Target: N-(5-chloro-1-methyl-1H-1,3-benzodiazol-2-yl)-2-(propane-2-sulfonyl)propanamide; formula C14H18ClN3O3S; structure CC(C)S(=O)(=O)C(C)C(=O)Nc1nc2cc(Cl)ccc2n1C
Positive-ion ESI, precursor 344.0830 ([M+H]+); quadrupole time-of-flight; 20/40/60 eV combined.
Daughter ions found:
strong (>30%): 181.0409 344.0833 [C14H19ClN3O3S+] 182.0483 [C8H9ClN3+] 180.0330 [C8H7ClN3+] 238.0746 [C11H13ClN3O+] 237.0668 208.0280 [C9H7ClN3O+]
medium (5-30%): 153.0222 [C7H6ClN2+]
